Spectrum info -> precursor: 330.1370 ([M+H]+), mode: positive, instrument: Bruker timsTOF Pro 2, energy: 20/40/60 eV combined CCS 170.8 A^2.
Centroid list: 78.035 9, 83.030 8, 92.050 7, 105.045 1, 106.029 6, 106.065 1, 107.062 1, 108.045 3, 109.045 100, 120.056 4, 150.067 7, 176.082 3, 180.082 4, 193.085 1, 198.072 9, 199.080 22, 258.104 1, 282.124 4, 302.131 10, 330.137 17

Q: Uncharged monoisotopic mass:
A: 329.1288
Q: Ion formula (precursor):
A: C16H17FN5O2+
Q: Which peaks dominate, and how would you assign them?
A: 109.045 C7H6F+
Q: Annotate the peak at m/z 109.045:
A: C7H6F+
Q: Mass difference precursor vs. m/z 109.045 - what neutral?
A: C9H11N5O2
Q: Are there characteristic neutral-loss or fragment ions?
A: 109.045 = fluorobenzyl
Q: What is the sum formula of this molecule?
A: C16H16FN5O2
Q: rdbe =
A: 11
Q: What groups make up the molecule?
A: alcohol, benzene ring, pyridine, aryl fluoride
Q: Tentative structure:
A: OC(COCc1ccccc1F)Cn1nnnc1-c1ccccn1
